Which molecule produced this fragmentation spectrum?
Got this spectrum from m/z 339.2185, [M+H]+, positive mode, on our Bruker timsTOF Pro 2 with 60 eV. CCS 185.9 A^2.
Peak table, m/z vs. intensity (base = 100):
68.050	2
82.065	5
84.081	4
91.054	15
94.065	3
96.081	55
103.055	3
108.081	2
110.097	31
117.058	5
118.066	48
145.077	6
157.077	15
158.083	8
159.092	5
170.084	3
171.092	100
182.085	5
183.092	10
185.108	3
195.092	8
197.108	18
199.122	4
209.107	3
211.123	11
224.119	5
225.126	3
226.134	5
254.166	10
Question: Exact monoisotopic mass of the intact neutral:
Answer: 338.2107
Question: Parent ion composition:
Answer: C20H27N4O+
Question: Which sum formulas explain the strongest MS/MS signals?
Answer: 171.092 C11H11N2+, 118.066 C8H8N+, 96.081 C6H10N+
Question: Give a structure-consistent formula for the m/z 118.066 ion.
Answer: C8H8N+
Question: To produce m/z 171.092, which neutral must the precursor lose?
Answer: C9H16N2O
Question: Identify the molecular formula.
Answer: C20H26N4O
Question: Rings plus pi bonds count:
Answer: 10
Question: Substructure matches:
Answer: amide, tertiary amine, benzene ring, piperidine, imidazole
Question: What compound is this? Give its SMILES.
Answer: CC(C(=O)NC1CC1)N1CCCC(c2nc(-c3ccccc3)c[nH]2)C1
Question: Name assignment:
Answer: N-cyclopropyl-2-[3-(4-phenyl-1H-imidazol-2-yl)piperidin-1-yl]propanamide
